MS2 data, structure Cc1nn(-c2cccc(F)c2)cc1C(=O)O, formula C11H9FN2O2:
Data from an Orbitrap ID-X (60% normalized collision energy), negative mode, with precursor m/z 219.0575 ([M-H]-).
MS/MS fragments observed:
40.019 23
64.019 9 C4H2N-
73.008 3 C6H-
75.024 4 C6H3-
81.046 3 C4H5N2-
93.015 7 C6H2F-
95.030 11 C6H4F-
109.034 3
110.041 3
114.035 100
134.041 74
159.037 18 C9H4FN2-
